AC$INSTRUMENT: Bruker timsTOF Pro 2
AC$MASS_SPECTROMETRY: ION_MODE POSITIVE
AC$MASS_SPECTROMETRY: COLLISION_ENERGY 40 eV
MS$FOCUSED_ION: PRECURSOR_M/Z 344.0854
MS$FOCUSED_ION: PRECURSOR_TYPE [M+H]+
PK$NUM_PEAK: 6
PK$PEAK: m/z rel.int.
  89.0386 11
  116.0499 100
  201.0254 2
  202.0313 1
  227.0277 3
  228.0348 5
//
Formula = C20H13N3OS
Smiles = c1sc2ncn(Cc3ccc(C#N)cc3)c(=O)c2c1-c1ccccc1
